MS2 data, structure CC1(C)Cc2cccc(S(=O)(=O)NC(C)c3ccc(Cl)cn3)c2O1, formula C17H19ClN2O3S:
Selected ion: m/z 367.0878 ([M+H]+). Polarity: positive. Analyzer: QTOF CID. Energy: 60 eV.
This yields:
peak 76.019 31 / peak 77.040 63 / peak 78.035 33 / peak 91.055 143 / peak 103.056 24 / peak 104.052 185 / peak 107.050 29 / peak 111.996 262 / peak 114.011 25 / peak 117.070 49 / peak 119.086 63 / peak 131.050 45 / peak 132.057 37 / peak 140.027 999
